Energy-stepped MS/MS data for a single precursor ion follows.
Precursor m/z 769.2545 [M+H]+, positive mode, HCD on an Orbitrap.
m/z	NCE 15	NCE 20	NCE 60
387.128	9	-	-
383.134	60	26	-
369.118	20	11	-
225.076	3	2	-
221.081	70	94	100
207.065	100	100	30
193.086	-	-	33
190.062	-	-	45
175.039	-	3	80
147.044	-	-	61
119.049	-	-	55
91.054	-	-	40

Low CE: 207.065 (C11H11O4+) most intense. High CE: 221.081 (C12H13O4+) most intense.
Question: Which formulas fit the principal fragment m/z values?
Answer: 383.134 C18H23O9+, 369.118 C17H21O9+, 221.081 C12H13O4+, 207.065 C11H11O4+, 193.086 C11H13O3+, 190.062 C11H10O3+, 175.039 C10H7O3+, 147.044 C9H7O2+
Question: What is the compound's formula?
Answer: C35H44O19
Question: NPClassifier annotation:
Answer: Shikimates and Phenylpropanoids / Lignans
Question: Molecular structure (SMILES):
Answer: c1(C=CC(=O)OCC2OC(OC3(CO)OC(CO)C(O)C3OC(=O)C=Cc3cc(OC)c(OC)c(OC)c3)C(O)C(O)C2O)cc(OC)c(O)c(OC)c1
Question: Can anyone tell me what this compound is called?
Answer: Tenuifoliside C
